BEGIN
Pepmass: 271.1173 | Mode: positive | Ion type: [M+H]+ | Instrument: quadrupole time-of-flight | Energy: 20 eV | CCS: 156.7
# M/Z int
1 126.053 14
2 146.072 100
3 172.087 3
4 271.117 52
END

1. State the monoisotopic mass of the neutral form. 270.1092
2. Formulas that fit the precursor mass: C12H13F3N4 (+2.9 ppm), C14H14N4O2 (-6.1 ppm), C11H17F3O4 (+7.9 ppm); 23 CHNOPSFCl formulas within 10 ppm
3. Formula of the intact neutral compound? C12H13F3N4
4. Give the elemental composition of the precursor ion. C12H14F3N4+
5. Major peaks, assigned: 172.087 C10H10N3+; 146.072 C8H8N3+; 126.053 C4H7F3N+
6. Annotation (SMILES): N#Cc1cccnc1N1CCN(CC(F)(F)F)CC1
